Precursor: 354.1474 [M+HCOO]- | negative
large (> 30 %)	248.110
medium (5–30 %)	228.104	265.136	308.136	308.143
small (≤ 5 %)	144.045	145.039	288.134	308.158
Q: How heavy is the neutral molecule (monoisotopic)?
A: 309.1489
Q: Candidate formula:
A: C15H20FN3O3
Q: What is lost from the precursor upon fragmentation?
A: CH2O2 (formic acid from the adduct) to 308.143
Q: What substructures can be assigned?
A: amide, urea, benzene ring, aryl fluoride
Q: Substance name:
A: 3-(carbamoylamino)-3-(2-fluorophenyl)-N-[(oxolan-2-yl)methyl]propanamide
Q: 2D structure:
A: NC(=O)NC(CC(=O)NCC1CCCO1)c1ccccc1F
Q: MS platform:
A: Bruker timsTOF Pro 2
Q: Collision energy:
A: 20 eV
Q: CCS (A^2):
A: 180.4
